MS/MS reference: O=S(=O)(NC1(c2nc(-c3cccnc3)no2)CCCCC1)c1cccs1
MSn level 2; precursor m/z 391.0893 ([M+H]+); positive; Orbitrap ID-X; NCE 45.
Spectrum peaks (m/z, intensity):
mass_to_charge = [81.0698, 96.0806, 98.0963, 105.0446, 120.0557, 121.0396, 146.9568, 148.0504, 163.9834, 175.9835, 180.0842, 228.1133, 229.1210, 244.0461, 391.0892]
rel_int = [9.3, 3.3, 6.2, 100.0, 2.7, 6.3, 32.5, 59.8, 2.2, 2.3, 6.5, 8.8, 4.4, 25.3, 45.7]
ann = ["C6H9+", "C6H10N+", "C6H12N+", "", "C6H6N3+", "", "C4H3O2S2+", "C7H6N3O+", "C4H6NO2S2+", "C5H6NO2S2+", "", "C13H14N3O+", "", "C10H14NO2S2+", "C17H19N4O3S2+"]
